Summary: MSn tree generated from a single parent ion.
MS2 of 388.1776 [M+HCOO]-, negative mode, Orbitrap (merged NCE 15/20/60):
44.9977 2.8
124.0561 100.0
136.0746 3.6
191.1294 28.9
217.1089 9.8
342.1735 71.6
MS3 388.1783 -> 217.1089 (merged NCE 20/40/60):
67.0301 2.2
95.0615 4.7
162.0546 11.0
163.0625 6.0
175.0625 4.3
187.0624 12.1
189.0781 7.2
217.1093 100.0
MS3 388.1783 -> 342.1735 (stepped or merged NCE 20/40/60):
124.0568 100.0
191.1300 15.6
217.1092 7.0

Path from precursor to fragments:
C19H23FN5O3- -(C8H10FNO2)-> C11H13N4O-
C19H23FN5O3- -(CH2O2)-> C18H21FN5O-
Formula	C18H22FN5O
Smiles	Cc1ccc(NC(=O)Nc2c(C)nc(N3CCCC3)nc2C)cc1F
